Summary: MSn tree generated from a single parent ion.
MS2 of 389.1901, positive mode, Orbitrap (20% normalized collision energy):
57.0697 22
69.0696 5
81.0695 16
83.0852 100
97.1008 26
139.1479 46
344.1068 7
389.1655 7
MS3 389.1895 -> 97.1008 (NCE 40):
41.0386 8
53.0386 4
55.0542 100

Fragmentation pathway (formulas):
C21H29N2O3S+ -(C14H16N2O3S)-> C7H13+
Q: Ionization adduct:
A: [M+H]+
Q: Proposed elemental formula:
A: C21H28N2O3S
Q: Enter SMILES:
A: CCCCC1CCC(C(=O)NNS(=O)(=O)c2ccc3ccccc3c2)CC1
Q: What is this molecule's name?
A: 4-butyl-N'-naphthalen-2-ylsulfonylcyclohexane-1-carbohydrazide
